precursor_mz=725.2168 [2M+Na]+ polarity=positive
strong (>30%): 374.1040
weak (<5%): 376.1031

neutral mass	351.1140
formula	C17H21NO5S
instrument	Bruker timsTOF Pro 2
collision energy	40 eV
ccs	241.2
